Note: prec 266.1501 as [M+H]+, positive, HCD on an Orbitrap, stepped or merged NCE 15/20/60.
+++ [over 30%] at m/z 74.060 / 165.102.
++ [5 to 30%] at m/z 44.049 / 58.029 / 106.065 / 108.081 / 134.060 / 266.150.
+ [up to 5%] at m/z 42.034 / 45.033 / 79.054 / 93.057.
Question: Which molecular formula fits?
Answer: C13H19N3O3
Question: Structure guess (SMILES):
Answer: CNC(=O)c1ccc(NC(=O)C(N)COC)c(C)c1
